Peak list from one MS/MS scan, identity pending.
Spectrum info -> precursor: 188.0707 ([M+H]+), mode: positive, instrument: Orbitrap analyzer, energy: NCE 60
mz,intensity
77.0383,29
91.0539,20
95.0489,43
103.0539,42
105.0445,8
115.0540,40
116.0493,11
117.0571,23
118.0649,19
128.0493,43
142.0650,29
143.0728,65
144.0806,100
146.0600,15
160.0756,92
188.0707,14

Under [M+H]+, neutral M equals 188.0707 - 1.0073 = 187.0634 Da.
2 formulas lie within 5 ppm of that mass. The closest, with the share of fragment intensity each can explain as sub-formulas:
C11H9NO2 +0.5 ppm, 99%
C6H12F3NS -4.4 ppm, 0%
Discriminating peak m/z 144.0806: C11H9NO2 explains as C10H10N+; C6H12F3NS has no candidate.
best_formula=C11H9NO2 ppm_error=+0.5 rdbe=8
Going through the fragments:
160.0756 C10H10NO+, loss of carbon monoxide (CO)
144.0806 C10H10N+, loss of carbon dioxide (CO2)
143.0728 C10H9N+, loss of CHO2
142.0650 C10H8N+, loss of formic acid (or H2O + CO) (CH2O2)
128.0493 C9H6N+, loss of C2H4O2
The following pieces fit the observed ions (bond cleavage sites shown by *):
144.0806 *c1cc(C)nc2ccccc12
143.0728 *c1cc(C)nc2ccccc12
142.0650 *c1cc(C)nc2ccccc12
128.0493 *c1cc(*)c2ccccc2n1
Identification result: 2-methylquinoline-4-carboxylic acid (C11H9NO2) with SMILES Cc1cc(C(=O)O)c2ccccc2n1.
